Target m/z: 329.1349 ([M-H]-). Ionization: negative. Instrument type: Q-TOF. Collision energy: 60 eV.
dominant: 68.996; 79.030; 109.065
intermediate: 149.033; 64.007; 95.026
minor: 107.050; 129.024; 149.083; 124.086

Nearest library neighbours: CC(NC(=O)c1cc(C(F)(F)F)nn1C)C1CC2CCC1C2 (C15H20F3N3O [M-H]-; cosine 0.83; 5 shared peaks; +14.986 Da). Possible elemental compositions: C13H17F3N6O (+1.8 ppm), C13H20F2N6S (-5.0 ppm), C23H22S (-6.2 ppm), C12H25Cl2FN4O (+9.8 ppm); 58 CHNOPSFCl formulas within 10 ppm. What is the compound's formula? C13H17F3N6O. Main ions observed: 149.033 C5H4F3N2-; 79.030 C4H3N2-; 68.996 CF3-. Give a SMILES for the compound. CCc1nn(C)cc1NC(=O)NCc1cc(C(F)(F)F)nn1C.
